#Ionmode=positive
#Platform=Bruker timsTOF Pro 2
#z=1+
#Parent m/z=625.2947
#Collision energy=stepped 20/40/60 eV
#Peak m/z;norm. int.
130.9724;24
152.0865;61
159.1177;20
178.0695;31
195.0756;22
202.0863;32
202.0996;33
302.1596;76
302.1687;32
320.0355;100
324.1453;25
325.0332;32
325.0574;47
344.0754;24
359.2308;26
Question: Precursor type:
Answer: [2M+Na]+
Question: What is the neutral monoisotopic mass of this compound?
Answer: 301.1539
Question: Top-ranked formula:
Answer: C15H19N5O2
Question: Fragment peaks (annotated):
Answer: 178.0695 C5H9N5NaO+
Question: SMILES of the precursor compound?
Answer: CC1(C)COCCN1C(=O)Cn1nnc(-c2ccccc2)n1
Question: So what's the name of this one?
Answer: 1-(3,3-dimethylmorpholin-4-yl)-2-(5-phenyl-2H-1,2,3,4-tetrazol-2-yl)ethan-1-one
